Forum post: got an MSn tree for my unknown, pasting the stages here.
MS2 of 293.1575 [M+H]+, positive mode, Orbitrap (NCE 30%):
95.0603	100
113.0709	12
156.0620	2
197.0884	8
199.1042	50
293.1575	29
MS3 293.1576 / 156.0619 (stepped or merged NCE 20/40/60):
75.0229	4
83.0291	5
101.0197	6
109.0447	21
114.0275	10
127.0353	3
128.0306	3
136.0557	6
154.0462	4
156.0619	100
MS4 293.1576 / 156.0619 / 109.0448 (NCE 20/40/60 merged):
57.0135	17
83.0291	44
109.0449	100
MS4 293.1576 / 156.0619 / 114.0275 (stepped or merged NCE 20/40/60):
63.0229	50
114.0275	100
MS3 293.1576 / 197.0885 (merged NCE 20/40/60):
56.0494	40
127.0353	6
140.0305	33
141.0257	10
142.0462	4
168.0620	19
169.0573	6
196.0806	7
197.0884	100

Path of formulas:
C15H19F2N4+, minus C7H11N3 gives C8H8F2N+, minus CH2FN gives C7H6F+
C15H19F2N4+, minus C7H11N3 gives C8H8F2N+, minus C2H4N gives C6H4F2+
C15H19F2N4+, minus C5H8N2 gives C10H11F2N2+
Deduce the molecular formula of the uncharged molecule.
C15H18F2N4
Q: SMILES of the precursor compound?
Fc1c(F)cccc1N1CCN(Cc2cc(C)[nH]n2)CC1
